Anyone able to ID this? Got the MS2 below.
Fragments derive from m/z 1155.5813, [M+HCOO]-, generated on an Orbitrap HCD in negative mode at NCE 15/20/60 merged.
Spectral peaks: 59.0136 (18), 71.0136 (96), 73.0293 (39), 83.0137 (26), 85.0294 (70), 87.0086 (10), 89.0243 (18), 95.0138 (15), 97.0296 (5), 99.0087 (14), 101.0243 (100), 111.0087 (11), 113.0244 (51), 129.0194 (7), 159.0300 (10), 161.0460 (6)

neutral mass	1110.5822
fragments	101.0243 C4H5O3-; 85.0294 C4H5O2-; 71.0136 C3H3O2-
formula	C53H90O24
rdbe	9
np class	Terpenoids / Triterpenoids / Oleanane triterpenoids
groups	alcohol; glycoside
smiles	CC(COC1OC(CO)C(O)C(O)C1O)C1CCC2(CCC3(C)C(CCC4C5(C)CCC(OC6OC(CO)C(O)C(O)C6OC6OCC(O)C(O)C6O)C(C)(COC6OC(CO)C(O)C(O)C6O)C5CCC43C)C2O)CO1
name	Hosenkoside M
